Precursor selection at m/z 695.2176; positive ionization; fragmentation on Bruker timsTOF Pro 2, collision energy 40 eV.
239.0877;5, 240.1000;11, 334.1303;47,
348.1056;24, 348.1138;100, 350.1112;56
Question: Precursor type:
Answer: [2M+H]+
Question: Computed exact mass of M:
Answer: 347.1037
Question: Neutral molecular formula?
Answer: C17H18ClN3O3
Question: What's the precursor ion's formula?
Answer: C34H37Cl2N6O6+
